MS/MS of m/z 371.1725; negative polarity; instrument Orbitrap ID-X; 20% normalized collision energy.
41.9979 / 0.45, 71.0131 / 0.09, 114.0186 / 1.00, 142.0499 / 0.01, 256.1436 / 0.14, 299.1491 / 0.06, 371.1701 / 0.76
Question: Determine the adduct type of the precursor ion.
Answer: [M-H]-
Question: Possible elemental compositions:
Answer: C19H24N4O4 (+0.1 ppm), C11H28N6O6S (+1.8 ppm), C14H24F4N4O3 (+3.6 ppm), C14H33ClN4OS2 (+3.6 ppm), C18H28O8 (+3.7 ppm); 37 CHNOPSFCl formulas within 5 ppm
Question: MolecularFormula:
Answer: C19H24N4O4
Question: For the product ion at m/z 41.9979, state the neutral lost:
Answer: C18H23N3O3
Question: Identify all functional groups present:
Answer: carboxylic acid, amide, urea, benzene ring, indole, piperazine
Question: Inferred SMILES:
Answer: O=C(O)CCNC(=O)N1CCN(C(=O)CCc2c[nH]c3ccccc23)CC1
Question: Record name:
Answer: N-({4-[3-(1H-indol-3-yl)propanoyl]piperazin-1-yl}carbonyl)-beta-alanine
